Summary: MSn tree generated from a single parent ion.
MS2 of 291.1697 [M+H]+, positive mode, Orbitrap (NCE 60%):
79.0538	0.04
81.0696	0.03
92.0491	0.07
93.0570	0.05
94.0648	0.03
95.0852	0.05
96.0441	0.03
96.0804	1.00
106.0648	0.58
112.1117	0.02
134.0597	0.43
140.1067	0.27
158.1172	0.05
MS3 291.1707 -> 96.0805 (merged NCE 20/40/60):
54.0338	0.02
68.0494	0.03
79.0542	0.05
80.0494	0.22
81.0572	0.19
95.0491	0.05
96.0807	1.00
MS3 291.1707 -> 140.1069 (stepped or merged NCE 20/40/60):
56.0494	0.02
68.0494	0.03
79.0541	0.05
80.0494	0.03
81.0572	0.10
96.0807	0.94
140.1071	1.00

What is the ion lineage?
C16H23N2O3+ -(C10H13NO3)-> C6H10N+
C16H23N2O3+ -(C8H9NO2)-> C8H14NO+
Formula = C16H22N2O3
Smiles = O=C(O)CCC1CCCN(C(=O)CCc2cccnc2)C1
